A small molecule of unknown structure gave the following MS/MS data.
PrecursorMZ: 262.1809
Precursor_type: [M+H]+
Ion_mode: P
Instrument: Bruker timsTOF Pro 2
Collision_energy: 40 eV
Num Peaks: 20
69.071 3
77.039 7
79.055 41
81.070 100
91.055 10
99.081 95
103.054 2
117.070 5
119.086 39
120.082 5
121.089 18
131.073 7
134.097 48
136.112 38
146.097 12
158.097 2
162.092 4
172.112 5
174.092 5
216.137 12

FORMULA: C16H23NO2
SMILES: Cc1cc(C)c(NC(=O)C2CC(C)CCO2)c(C)c1
